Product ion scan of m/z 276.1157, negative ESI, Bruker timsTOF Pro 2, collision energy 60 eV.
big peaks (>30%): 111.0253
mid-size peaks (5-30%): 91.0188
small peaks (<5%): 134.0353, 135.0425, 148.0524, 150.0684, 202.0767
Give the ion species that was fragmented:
[M-H]-
Formulas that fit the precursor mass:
C14H16FN3O2 (+1.2 ppm), C11H20ClF4N (+3.4 ppm), C9H16F5N3O (+5.9 ppm), C14H19N3OS (-6.9 ppm); 18 CHNOPSFCl formulas within 10 ppm
Top-ranked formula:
C14H16FN3O2
Label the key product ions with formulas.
134.0353 C6H4N3O-, 111.0253 C6H4FO-, 91.0188 C6H3O-
Compound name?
2-(4-fluorophenoxy)-N-[3-(propan-2-yl)-1H-pyrazol-5-yl]acetamide
Translate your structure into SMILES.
CC(C)c1cc(NC(=O)COc2ccc(F)cc2)[nH]n1
